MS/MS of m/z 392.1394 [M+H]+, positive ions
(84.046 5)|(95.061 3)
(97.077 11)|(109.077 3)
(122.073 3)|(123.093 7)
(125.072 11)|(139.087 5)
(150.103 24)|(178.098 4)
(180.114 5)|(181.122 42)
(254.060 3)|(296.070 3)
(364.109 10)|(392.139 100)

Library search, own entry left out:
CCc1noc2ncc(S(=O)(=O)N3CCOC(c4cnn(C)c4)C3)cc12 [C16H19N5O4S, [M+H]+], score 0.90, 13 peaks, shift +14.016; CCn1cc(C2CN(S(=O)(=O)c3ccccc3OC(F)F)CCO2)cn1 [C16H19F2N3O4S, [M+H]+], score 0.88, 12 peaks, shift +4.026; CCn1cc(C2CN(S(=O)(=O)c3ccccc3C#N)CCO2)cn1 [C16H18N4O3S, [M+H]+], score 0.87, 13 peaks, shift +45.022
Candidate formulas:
C17H19ClFN7O (-0.6 ppm), C12H25NO13 (-1.2 ppm), C17H21N5O4S (+1.8 ppm); 125 CHNOPSFCl formulas within 10 ppm
Best-fit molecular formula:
C17H21N5O4S
Annotated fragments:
150.103 C8H12N3+, 125.072 C6H9N2O+, 97.077 C5H9N2+
Double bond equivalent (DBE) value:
10
Name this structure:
2-(1-ethyl-1H-pyrazol-4-yl)-4-({3-ethyl-[1,2]oxazolo[5,4-b]pyridin-5-yl}sulfonyl)morpholine
Please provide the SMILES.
CCc1noc2ncc(S(=O)(=O)N3CCOC(c4cnn(CC)c4)C3)cc12
Which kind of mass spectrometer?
Bruker timsTOF Pro 2
Collision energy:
stepped 20/40/60 eV
Collision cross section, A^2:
197.9
